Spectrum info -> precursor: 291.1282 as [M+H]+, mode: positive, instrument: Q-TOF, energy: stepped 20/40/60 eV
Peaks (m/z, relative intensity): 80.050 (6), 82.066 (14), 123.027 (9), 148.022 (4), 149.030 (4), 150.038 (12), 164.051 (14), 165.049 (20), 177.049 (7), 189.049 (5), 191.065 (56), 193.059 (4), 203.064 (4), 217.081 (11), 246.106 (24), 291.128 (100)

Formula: C14H18N4OS
Smiles: Cc1cccc2nc(N3CCN(CC(N)=O)CC3)sc12
